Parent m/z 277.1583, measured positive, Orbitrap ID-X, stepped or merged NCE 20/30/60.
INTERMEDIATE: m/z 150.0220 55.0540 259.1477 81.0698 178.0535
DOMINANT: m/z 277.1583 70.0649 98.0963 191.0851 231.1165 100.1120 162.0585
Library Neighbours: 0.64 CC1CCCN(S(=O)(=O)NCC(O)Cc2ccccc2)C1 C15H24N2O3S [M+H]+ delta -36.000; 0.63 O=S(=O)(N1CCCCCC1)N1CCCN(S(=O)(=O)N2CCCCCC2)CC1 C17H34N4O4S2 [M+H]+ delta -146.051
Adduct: [M+H]+
Formula: C12H24N2O3S
Precursor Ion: C12H25N2O3S+
Fragments: 191.0851 C7H15N2O2S+, 98.0963 C6H12N+, 70.0649 C4H8N+
Groups: alcohol, sulfonamide, pyrrolidine
Smiles: O=S(=O)(N1CCCCCC1)N1CCCC1CCO
Name: 2-[1-(azepane-1-sulfonyl)pyrrolidin-2-yl]ethan-1-ol
